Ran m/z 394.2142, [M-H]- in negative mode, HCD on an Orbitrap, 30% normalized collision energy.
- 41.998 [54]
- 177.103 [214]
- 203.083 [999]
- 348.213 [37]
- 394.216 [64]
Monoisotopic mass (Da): 395.2209
Possible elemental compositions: C16H35ClN5O2P (-0.5 ppm), C23H29N3O3 (+1.5 ppm), C15H33N5O5S (+3.1 ppm), C18H29F4N3O2 (+4.8 ppm); 29 CHNOPSFCl formulas within 5 ppm
Write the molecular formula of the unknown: C23H29N3O3
Precursor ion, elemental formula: C23H28N3O3-
Characteristic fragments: 41.998 = cyanate
Write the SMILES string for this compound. CC(NC(=O)C(c1ccccc1)N1CCC(O)CC1)C(=O)NCc1ccccc1
